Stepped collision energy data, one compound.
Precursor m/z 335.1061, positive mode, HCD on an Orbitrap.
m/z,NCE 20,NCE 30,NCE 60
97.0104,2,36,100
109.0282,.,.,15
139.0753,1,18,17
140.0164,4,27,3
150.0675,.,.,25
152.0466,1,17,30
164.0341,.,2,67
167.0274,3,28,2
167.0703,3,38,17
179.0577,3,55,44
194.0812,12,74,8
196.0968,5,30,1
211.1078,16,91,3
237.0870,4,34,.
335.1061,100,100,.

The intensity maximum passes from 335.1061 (C16H19N2O4S+) at low energy to 97.0104 (C5H5S+) at high energy.
{"adduct": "[M+H]+", "formula": "C16H18N2O4S", "smiles": "COc1cc(OC)c(OC)cc1C=NNC(=O)Cc1cccs1"}
